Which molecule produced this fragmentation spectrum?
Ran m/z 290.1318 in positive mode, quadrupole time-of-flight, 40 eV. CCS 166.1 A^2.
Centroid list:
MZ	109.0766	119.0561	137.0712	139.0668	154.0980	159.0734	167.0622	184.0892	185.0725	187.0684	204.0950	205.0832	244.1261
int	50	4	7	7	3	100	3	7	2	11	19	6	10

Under [M+H]+, neutral M equals 290.1318 - 1.0073 = 289.1245 Da.
With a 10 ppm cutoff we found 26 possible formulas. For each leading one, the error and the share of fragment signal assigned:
C13H21FNO3P +0.7 ppm, 97%
C12H17F2N3O3 +2.5 ppm, 97%
C16H20NO2P +4.7 ppm, 52%
C10H14F3N7 -6.1 ppm, 93%
C15H16FN3O2 +6.5 ppm, 54%
Result: C12H17F2N3O3 (+2.5 ppm, RDBE 5). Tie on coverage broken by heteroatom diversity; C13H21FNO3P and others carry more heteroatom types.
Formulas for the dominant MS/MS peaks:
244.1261 C11H16F2N3O+, loss of formic acid (or H2O + CO) (CH2O2)
204.0950 C8H12F2N3O+, loss of C4H6O2
187.0684 C8H9F2N2O+, loss of C4H9NO2
159.0734 C7H9F2N2+, loss of C5H9NO3
139.0668 C7H8FN2+, loss of C5H10FNO3
137.0712 C7H9N2O+, loss of C5H9F2NO2
109.0766 C6H9N2+, loss of C6H9F2NO3
This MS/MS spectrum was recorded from Cc1nn(C(F)F)c(C)c1CC(=O)NC(C)(C)C(=O)O, which has the formula C12H17F2N3O3.
